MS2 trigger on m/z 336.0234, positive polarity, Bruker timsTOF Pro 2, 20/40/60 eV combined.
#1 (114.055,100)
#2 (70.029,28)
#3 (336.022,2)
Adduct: [M+H]+
Neutral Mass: 335.0157
Formula: C15H14BrNO3
Precursor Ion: C15H15BrNO3+
Fragments: 114.055 C5H8NO2+, 70.029 C3H4NO+
Rdbe: 9
Smiles: O=C(Oc1ccc(Br)c2ccccc12)N1CCOCC1
